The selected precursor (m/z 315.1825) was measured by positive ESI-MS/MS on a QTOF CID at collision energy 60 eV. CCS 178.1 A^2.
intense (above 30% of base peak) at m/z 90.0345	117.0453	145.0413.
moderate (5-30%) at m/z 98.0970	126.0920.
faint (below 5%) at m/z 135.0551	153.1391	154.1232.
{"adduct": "[M+H]+", "precursor_ion": "C17H23N4O2+", "formula": "C17H22N4O2", "rdbe": "9", "smiles": "O=C(NCCCN1CCCCCC1=O)c1cccc2[nH]ncc12"}
